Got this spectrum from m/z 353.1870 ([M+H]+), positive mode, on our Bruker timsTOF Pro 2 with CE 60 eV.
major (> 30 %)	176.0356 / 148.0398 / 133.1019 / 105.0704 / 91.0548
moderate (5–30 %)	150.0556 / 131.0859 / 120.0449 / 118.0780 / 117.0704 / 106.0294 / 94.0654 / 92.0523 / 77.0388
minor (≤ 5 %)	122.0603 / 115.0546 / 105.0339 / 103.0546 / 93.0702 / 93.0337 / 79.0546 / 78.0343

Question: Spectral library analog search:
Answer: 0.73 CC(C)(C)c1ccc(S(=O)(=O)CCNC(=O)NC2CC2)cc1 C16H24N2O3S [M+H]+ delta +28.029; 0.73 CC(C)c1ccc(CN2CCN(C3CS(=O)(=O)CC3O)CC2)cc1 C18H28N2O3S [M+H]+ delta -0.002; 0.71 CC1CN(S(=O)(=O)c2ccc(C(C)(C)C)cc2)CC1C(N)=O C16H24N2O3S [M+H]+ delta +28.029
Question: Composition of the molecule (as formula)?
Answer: C21H24N2O3
Question: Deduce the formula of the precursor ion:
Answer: C21H25N2O3+
Question: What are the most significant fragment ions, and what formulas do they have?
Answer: 176.0356 C9H6NO3+, 148.0398 C8H6NO2+, 133.1019 C10H13+, 118.0780 C9H10+, 117.0704 C9H9+, 106.0294 C6H4NO+, 105.0704 C8H9+, 91.0548 C7H7+
Question: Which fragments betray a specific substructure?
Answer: 91.0548 = benzyl/tropylium; 77.0388 = phenyl
Question: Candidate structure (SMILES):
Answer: CC(Cc1ccc(C(C)C)cc1)NC(=O)c1ccc2c(c1)OCC(=O)N2
Question: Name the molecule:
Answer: 3-oxo-N-{1-[4-(propan-2-yl)phenyl]propan-2-yl}-3,4-dihydro-2H-1,4-benzoxazine-7-carboxamide
